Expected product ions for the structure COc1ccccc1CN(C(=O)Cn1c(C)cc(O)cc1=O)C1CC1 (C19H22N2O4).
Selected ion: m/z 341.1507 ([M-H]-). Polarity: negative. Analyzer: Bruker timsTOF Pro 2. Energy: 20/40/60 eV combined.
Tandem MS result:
341.1514 100.0 "C19H21N2O4-"
164.0353 87.8 "C8H6NO3-"
136.0403 30.8 "C7H6NO2-"
120.0453 6.0 "C7H6NO-"
122.0246 5.5 "C6H4NO2-"
96.0464 5.0 "C5H6NO-"
92.0508 3.8 "C6H6N-"
94.0300 3.5 "C5H4NO-"
CCS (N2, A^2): 179.1
